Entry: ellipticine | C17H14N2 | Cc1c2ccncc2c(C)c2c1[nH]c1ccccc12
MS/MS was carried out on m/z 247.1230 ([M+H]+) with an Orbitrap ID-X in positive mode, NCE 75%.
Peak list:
m/z 相対強度 帰属
247.123 0.112 C17H15N2+
246.115 0.055 C17H14N2+
245.108 0.078
232.100 0.608 C16H12N2+
231.092 1.000 C16H11N2+
205.089 0.051
204.081 0.119
